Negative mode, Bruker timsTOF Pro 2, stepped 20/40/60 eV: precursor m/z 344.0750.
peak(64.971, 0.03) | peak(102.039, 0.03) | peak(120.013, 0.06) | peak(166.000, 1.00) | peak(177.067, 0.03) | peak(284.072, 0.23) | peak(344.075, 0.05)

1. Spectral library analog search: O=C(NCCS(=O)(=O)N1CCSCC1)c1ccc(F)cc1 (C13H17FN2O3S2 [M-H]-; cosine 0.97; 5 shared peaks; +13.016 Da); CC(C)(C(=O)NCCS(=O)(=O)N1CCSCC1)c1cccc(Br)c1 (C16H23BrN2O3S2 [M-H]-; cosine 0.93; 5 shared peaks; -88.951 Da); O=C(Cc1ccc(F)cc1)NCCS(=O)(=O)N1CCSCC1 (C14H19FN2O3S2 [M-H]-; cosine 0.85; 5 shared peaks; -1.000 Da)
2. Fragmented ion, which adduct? [M-H]-
3. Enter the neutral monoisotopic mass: 345.0817
4. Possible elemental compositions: C12H19Cl2F2N3O2 (+0.1 ppm), C13H19N3O4S2 (+1.7 ppm), C12H18ClF2NO6 (+9.3 ppm); 89 CHNOPSFCl formulas within 10 ppm
5. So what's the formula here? C13H19N3O4S2
6. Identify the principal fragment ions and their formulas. 284.072 C11H14N3O4S-; 177.067 C9H9N2O2-; 166.000 C4H8NO2S2-; 120.013 C3H6NO2S-; 64.971 HO2S-
7. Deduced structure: N(CCS(=O)(=O)N1CCSCC1)C(=O)c1ccc(OC)nc1
